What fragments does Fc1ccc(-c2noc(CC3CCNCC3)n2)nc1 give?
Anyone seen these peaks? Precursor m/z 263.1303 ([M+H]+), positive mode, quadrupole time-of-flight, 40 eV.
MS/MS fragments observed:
80.050 -> I=0.10 / 82.066 -> I=1.00 / 83.050 -> I=0.06 / 84.082 -> I=0.02 / 96.025 -> I=0.21 / 96.082 -> I=0.05 / 98.097 -> I=0.02 / 123.036 -> I=0.07 / 138.047 -> I=0.42 / 163.031 -> I=0.04 / 189.082 -> I=0.05
CCS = 157.6
